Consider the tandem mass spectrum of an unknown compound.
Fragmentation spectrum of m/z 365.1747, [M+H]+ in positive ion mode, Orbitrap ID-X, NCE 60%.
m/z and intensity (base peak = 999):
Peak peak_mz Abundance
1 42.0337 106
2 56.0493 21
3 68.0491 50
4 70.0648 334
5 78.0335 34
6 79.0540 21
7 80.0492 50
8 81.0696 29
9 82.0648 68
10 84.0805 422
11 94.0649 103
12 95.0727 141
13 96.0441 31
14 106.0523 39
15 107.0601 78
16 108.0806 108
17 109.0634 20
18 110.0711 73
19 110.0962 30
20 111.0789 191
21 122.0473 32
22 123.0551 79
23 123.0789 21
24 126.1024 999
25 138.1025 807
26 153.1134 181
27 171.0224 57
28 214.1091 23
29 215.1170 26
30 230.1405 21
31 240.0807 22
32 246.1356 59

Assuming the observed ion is [M+H]+, M is 365.1747 - 1.0073 = 364.1674 Da.
36 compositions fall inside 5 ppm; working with C16H24N6O2S (-2.0 ppm; RDBE 8).
Proposed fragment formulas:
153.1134 C7H13N4+, loss of C9H12N2O2S
138.1025 C7H12N3+, loss of C9H13N3O2S
126.1024 C6H12N3+, loss of C10H13N3O2S
111.0789 C5H9N3+, loss of C11H16N3O2S
70.0648 C4H8N+, loss of C12H17N5O2S; pyrrolinium (proline/pyrrolidine immonium)
Annotation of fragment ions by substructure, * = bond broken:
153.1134 *NCc1nnc(C(C)C)n1C
138.1025 *Cc1nnc(C(C)C)n1C
126.1024 *c1nnc(C(C)C)n1C
70.0648 *N1CCCC1
The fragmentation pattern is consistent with c1(CNc2ccc(S(=O)(=O)N3CCCC3)cn2)nnc(C(C)C)n1C, formula C16H24N6O2S.
